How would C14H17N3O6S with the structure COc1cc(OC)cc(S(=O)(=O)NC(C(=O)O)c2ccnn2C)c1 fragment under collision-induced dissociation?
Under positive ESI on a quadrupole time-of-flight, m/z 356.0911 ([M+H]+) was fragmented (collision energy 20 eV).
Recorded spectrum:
strong (>30%): 110.0716 [C5H8N3+] 111.0794 [C7H11O+] 356.0908 [C14H18N3O6S+]
medium (5-30%): 83.0602 [C4H7N2+] 96.0559 [C4H6N3+] 139.0504 [C6H7N2O2+] 155.0691 312.1021 [C13H18N3O4S+] 338.0808 [C14H16N3O5S+]
weak (<5%): 108.0557 [C5H6N3+] 154.0617 [C6H8N3O2+] 185.0276 [C8H9O3S+]
CCS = 183.5
